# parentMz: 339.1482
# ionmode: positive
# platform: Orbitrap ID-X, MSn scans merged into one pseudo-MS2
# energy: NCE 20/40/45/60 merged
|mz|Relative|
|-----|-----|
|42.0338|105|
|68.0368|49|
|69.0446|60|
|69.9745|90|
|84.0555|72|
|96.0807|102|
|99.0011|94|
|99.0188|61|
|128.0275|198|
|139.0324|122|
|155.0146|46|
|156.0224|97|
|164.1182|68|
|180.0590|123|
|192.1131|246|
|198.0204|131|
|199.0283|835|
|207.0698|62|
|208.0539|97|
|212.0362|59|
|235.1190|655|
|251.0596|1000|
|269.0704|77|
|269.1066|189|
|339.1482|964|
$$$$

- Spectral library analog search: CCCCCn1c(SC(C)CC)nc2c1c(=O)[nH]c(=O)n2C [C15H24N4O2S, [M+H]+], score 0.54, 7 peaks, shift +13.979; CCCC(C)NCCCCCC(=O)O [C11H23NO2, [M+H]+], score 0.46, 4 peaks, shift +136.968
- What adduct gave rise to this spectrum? [M+H]+
- Composition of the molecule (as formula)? C15H22N4O3S
- Annotated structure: CC(=O)C(C)Sc1nc2c(c(=O)[nH]c(=O)n2C)n1CCC(C)C
